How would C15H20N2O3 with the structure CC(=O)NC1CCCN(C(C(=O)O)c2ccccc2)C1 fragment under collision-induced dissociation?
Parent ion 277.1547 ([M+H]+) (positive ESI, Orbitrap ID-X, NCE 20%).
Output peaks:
84.0808	101
126.0913	327
135.0442	64
143.1180	335
218.1179	462
231.1495	312
277.1550	999
